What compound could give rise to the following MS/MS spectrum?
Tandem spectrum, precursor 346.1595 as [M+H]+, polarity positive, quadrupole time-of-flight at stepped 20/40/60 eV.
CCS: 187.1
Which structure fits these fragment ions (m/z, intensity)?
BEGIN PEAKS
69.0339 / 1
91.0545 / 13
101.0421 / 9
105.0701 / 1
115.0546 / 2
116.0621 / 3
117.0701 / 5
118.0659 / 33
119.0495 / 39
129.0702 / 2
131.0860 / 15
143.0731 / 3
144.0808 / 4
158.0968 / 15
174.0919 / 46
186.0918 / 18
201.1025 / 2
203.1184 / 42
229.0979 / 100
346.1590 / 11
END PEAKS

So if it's [M+H]+, the molecule itself is 346.1595 - 1.0073 = 345.1522 Da.
Candidates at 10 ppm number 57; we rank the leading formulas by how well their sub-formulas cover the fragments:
C18H23N3O2S +3.3 ppm, 91%
C9H25FN7O2PS +2.9 ppm, 83%
C11H23F3N5O2P -5.6 ppm, 75%
C10H25ClFN7OS +2.4 ppm, 67%
C13H24ClN7S +5.7 ppm, 62%
The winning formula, C18H23N3O2S, shows a +3.3 ppm deviation and RDBE 9.
Reading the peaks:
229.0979 C13H13N2O2+, loss of C5H11NS
203.1184 C12H15N2O+, loss of C6H9NOS
186.0918 C12H12NO+, loss of C6H12N2OS
174.0919 C11H12NO+, loss of C7H12N2OS
118.0659 C8H8N+, loss of C10H16N2O2S
Each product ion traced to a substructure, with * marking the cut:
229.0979 *C(=O)NCCc1coc(-c2ccc(C)cc2)n1
203.1184 *NCCc1coc(-c2ccc(C)cc2)n1
186.0918 *CCc1coc(-c2ccc(C)cc2)n1
174.0919 *Cc1coc(-c2ccc(C)cc2)n1
The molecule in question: 3-{2-[2-(4-methylphenyl)-1,3-oxazol-4-yl]ethyl}-1-(thian-4-yl)urea (C18H23N3O2S), SMILES Cc1ccc(-c2nc(CCNC(=O)NC3CCSCC3)co2)cc1.
